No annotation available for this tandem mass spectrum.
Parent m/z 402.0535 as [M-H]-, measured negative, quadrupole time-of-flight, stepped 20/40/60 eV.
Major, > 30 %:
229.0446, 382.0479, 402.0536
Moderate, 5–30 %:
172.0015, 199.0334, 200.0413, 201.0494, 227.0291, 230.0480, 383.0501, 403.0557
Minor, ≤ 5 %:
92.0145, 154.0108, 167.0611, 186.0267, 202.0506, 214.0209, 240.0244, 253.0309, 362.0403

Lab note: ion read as [M-H]-, so M = 402.0535 + 1.0073 = 403.0608 Da.
Elemental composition C19H12F3N3O2S (+1.4 ppm, RDBE 14), picked from 224 formulas within 10 ppm.
Main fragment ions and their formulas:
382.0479 C19H10F2N3O2S-, loss of hydrogen fluoride (FH)
229.0446 C12H9N2OS-, loss of C7H2F3NO
201.0494 C11H9N2S-, loss of C8H2F3NO2
200.0413 C11H8N2S-, loss of C8H3F3NO2
199.0334 C11H7N2S-, loss of C8H4F3NO2
172.0015 C7HF3NO-, loss of C12H10N2OS
154.0108 C7H2F2NO-, loss of C12H9FN2OS
Product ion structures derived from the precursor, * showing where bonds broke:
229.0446 *c1sc2nc(-c3ccco3)nc(C)c2c1C
172.0015 *C(=O)Nc1ccc(F)c(F)c1F
The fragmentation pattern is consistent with Cc1nc(-c2ccco2)nc2sc(C(=O)Nc3ccc(F)c(F)c3F)c(C)c12, formula C19H12F3N3O2S.
